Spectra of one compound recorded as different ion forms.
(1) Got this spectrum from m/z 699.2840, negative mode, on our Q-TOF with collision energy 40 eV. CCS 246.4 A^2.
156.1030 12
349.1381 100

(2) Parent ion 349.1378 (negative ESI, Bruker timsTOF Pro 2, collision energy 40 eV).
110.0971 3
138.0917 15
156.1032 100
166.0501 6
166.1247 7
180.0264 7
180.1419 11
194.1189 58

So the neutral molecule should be 350.1456 from 699.2840 as [2M-H]-, 350.1451 from 349.1378 as [M-H]-.
1. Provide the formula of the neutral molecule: C15H21F3N2O4
2. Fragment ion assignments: from the [M-H]- precursor, 194.1189 C11H16NO2-, 166.0501 C8H8NO3-, 156.1032 C8H14NO2-, 138.0917 C8H12NO-, 110.0971 C7H12N-
3. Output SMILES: O=C(O)CCC1CCCCN1C(=O)C1CC(=O)N(CC(F)(F)F)C1
